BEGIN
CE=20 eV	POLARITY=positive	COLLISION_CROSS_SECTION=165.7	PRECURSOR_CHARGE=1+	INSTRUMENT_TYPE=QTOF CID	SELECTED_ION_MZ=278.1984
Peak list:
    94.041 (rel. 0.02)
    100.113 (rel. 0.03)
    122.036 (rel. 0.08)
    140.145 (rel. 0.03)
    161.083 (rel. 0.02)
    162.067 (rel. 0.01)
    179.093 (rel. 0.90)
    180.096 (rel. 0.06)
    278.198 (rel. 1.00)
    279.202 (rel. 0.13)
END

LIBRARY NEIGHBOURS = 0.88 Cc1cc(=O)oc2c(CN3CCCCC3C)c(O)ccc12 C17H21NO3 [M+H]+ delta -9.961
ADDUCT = [M+H]+
FORMULA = C14H23N5O
SMILES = CC1CCCN(C(C)CNC(=O)c2nccnc2N)C1
